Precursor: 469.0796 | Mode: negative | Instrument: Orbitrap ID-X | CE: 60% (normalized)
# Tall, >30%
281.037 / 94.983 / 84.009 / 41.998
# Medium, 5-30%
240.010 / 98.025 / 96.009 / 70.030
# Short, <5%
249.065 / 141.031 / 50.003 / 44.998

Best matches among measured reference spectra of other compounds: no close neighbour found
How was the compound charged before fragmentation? [M+HCOO]-
What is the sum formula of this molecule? C18H15F3N4O3S
SMILES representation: Cc1nn(-c2cccc(C(F)(F)F)c2)c2sc(C(=O)NCC3CNC(=O)O3)cc12
